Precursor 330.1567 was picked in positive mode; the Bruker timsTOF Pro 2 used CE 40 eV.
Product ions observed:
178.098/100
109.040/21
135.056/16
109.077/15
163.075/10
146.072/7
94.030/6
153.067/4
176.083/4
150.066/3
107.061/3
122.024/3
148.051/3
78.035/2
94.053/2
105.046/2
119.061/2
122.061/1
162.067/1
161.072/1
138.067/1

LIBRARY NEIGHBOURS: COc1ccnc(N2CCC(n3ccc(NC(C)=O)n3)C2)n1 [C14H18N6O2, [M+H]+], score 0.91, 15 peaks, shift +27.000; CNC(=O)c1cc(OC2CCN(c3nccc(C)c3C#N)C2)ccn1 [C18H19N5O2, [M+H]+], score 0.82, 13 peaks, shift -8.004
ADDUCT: [M+H]+
NEUTRAL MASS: 329.1488
FORMULA: C16H19N5O3
FRAGMENTS: 178.098 C9H12N3O+, 146.072 C8H8N3+, 135.056 C7H7N2O+, 109.077 C6H9N2+, 109.040 C5H5N2O+
SMILES: COc1ccnc(N2CCC(Oc3ccnc(C(=O)NC)c3)C2)n1
